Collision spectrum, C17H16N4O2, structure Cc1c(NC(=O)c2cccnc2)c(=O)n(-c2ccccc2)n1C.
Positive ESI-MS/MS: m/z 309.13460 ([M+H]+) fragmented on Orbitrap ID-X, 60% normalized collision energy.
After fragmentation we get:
106.02845 100 / 78.03353 79 / 96.04411 10 / 51.02278 4 / 131.06018 3 / 159.09142 3 / 92.04922 3
